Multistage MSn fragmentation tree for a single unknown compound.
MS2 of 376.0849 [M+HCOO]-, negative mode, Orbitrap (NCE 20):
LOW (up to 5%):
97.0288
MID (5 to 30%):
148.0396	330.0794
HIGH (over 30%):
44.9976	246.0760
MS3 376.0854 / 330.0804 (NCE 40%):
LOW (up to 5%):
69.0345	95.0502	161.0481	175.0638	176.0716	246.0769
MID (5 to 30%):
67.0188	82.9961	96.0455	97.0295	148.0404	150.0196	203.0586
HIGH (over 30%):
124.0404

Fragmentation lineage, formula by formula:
C18H18NO6S-, minus CH2O2 gives C17H16NO4S-
- Provide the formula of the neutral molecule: C17H17NO4S
- Canonical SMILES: Cc1cc(C(=O)NCC(O)(c2ccoc2)c2cccs2)c(C)o1
